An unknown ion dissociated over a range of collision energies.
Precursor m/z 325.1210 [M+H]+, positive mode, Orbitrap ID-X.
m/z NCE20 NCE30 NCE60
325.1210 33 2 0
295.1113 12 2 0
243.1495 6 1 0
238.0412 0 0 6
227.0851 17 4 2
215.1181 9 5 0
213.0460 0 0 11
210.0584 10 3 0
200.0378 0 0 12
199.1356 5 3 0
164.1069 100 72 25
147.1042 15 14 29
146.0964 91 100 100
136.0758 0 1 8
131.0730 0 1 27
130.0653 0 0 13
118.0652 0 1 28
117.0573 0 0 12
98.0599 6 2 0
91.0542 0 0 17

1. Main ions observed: 295.1113 C14H19N2O3S+, 227.0851 C10H15N2O2S+, 210.0584 C10H12NO2S+, 147.1042 C10H13N+, 146.0964 C10H12N+, 131.0730 C9H9N+, 130.0653 C9H8N+, 118.0652 C8H8N+
2. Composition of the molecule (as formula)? C15H20N2O4S
3. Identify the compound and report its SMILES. CN1CCCc2ccc(S(=O)(=O)NC(=O)C3(C)COC3)cc21
